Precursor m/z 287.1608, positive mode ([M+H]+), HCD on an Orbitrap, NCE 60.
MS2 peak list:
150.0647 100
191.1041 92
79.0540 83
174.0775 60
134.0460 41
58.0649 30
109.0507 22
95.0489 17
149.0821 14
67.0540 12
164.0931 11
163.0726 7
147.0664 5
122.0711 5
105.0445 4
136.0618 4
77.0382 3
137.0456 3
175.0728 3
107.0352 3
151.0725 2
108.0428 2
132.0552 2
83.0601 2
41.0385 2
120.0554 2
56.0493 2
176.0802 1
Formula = C14H18N6O
Diagnostic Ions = 136.0618 = protonated adenine
Class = Cyclopentyl nucleosides
Name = abacavir
Smiles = Nc1nc(NC2CC2)c2ncn(C3C=CC(CO)C3)c2n1
